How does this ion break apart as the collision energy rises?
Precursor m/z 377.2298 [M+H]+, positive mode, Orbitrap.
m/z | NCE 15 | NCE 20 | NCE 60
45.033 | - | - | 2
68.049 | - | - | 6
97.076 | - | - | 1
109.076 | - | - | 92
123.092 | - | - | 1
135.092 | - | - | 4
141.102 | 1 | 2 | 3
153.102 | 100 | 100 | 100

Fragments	153.102 C8H13N2O+, 109.076 C6H9N2+
Formula	C18H28N6O3
Smiles	Cc1nn(CCO)c(C)c1CNC1CCN(c2cc(=O)n(C)c(=O)n2C)C1
